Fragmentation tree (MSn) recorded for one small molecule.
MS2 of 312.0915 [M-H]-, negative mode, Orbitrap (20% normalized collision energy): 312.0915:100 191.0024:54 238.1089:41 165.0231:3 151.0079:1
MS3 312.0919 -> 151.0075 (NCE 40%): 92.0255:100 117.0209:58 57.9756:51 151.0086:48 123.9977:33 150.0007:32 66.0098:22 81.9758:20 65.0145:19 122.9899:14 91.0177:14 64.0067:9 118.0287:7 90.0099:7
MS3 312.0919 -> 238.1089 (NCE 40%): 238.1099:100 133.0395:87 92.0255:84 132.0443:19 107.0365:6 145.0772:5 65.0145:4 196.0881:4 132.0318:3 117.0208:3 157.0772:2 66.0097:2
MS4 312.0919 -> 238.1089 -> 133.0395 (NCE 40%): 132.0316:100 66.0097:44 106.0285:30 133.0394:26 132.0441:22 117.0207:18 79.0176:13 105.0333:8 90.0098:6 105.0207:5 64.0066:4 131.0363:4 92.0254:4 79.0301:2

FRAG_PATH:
C15H14N5OS- -(C10H11NO)-> C5H3N4S-
Top-ranked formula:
C15H15N5OS
Tentative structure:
Cc1cccc(C)c1NC(=O)CSc1ncnc2nc[nH]c12
